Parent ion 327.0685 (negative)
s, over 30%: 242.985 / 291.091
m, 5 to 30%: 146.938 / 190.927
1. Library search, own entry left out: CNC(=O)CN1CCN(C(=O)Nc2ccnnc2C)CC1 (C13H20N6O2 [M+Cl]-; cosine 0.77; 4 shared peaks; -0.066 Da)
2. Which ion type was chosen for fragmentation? [M+Cl]-
3. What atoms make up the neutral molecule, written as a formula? C13H16N4O2S
4. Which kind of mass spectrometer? Orbitrap ID-X
5. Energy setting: 15% (normalized)
